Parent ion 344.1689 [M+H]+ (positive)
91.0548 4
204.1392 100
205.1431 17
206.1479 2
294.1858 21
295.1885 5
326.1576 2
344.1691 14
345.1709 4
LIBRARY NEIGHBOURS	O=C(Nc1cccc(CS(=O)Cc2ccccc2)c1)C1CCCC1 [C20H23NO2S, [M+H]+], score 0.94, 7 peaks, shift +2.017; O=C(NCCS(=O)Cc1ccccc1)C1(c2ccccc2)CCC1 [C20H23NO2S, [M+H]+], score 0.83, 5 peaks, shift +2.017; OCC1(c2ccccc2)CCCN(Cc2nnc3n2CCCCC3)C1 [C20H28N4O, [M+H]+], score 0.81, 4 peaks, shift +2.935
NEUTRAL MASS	343.1606
FORMULA	C20H25NO2S
FRAGMENTS	204.1392 C13H18NO+; 91.0548 C7H7+
SMILES	c1(CS(=O)Cc2cccc(NC(=O)C(C)(C)CC)c2)ccccc1
INSTRUMENT	Bruker timsTOF Pro 2
COLLISION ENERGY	20 eV
CCS	183.7
